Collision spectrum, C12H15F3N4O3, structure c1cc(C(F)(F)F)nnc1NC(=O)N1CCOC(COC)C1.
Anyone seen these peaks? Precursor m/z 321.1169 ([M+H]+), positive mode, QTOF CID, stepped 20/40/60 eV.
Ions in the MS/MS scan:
321.1165 (11, C12H16F3N4O3+), 190.0226 (100, C6H3F3N3O+), 142.0105 (11), 132.1024 (96, C6H14NO2+), 114.0559 (7, C5H8NO2+), 114.0159 (7), 102.0556 (17, C4H8NO2+), 98.0610 (7, C5H8NO+)
Ion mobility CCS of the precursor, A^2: 166.5
